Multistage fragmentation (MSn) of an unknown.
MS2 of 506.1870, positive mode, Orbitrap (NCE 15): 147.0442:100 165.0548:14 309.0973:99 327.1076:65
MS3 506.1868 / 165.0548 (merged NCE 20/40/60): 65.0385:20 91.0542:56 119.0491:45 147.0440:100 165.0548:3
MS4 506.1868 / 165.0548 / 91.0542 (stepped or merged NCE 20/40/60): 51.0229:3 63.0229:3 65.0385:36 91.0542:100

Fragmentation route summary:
C21H32NO13+, minus C12H23NO10 gives C9H9O3+, minus C2H2O3 gives C7H7+
1. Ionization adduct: [M+NH4]+
2. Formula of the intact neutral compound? C21H28O13
3. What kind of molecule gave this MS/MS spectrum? Cinnamic acids and derivatives / Hydroxycinnamic acids and derivatives
4. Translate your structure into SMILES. O=C(C=Cc1ccc(O)cc1)OCC1OC(OC2(CO)OC(CO)C(O)C2O)C(O)C(O)C1O
